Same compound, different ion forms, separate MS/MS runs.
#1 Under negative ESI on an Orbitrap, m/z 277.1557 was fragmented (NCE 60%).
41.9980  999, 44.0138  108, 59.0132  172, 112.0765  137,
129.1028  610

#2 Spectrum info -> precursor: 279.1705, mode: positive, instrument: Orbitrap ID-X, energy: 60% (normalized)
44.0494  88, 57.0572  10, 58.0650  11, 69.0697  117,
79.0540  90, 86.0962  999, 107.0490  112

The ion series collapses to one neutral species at 278.1630 from 277.1557 as [M-H]-; 278.1632 from 279.1705 as [M+H]+.
- Elemental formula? C15H22N2O3
- Determine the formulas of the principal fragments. from the [M+H]+ precursor, 86.0962 C5H12N+; 79.0540 C6H7+; 69.0697 C5H9+; 44.0494 C2H6N+
- Annotated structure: CCC(N)(CC)C(=O)NC(CC(=O)O)c1ccccc1
